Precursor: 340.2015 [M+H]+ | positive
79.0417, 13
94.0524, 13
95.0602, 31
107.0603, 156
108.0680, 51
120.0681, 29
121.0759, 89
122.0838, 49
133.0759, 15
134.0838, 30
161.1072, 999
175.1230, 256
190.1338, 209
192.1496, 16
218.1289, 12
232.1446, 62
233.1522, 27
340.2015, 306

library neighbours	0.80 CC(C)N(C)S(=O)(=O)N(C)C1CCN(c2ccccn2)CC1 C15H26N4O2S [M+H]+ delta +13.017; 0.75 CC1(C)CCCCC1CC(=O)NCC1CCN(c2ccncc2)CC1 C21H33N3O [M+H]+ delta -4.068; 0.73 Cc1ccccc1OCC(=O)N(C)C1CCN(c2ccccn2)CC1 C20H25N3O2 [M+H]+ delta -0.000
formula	C20H25N3O2
precursor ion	C20H26N3O2+
fragments	232.1446 C13H18N3O+; 190.1338 C11H16N3+; 175.1230 C11H15N2+; 161.1072 C10H13N2+; 122.0838 C7H10N2+; 121.0759 C7H9N2+; 108.0680 C6H8N2+; 107.0603 C6H7N2+
rdbe	10
smiles	Cc1ccccc1OCC(=O)NCC1CCN(c2ccncc2)CC1
instrument	Orbitrap ID-X
collision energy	NCE 45
